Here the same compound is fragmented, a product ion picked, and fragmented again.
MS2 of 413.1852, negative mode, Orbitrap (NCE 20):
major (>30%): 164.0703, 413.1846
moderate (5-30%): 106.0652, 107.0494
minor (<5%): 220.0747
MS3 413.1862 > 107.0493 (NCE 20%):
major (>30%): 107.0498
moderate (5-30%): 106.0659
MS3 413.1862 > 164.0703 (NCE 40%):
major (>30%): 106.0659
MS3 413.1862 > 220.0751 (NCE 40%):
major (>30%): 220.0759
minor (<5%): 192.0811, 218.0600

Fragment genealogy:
C26H25N2O3- -(C19H18N2O2)-> C7H7O-
C26H25N2O3- -(C11H15NO2)-> C15H10NO-
ADDUCT: [M-H]-
FORMULA: C26H26N2O3
SMILES: c12ccccc1[nH]cc2C(CNC(=O)COc1ccccc1C)c1ccc(OC)cc1
